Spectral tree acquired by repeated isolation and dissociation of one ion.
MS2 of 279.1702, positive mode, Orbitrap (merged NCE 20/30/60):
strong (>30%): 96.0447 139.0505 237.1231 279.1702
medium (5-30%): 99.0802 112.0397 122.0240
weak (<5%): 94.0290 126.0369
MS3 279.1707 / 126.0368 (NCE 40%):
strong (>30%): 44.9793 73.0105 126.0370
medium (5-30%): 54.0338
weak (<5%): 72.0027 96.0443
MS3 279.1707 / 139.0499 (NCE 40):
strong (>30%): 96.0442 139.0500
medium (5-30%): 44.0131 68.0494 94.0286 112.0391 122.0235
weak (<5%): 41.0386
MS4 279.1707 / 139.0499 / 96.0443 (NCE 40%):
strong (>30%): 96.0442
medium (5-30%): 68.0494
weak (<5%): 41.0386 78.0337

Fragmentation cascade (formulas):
C15H23N2O3+, minus C9H16O gives C6H7N2O2+, minus CHNO gives C5H6NO+
1. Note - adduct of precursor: [M+H]+
2. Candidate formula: C15H22N2O3
3. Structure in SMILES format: CC(C)Oc1cncc(C(=O)NC2(C)CCCOC2)c1
